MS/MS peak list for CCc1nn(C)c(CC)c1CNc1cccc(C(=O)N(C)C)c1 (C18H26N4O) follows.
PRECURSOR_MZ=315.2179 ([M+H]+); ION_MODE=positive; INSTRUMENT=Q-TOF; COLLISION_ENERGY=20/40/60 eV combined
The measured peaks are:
(121.077,4%) C7H9N2+
(123.092,12%) C7H11N2+
(135.093,4%) C8H11N2+
(136.100,6%) C8H12N2+
(139.124,14%) C8H15N2+
(149.108,4%) C9H13N2+
(151.124,100%) C9H15N2+
(270.161,33%) C16H20N3O+
(315.219,16%) C18H27N4O+
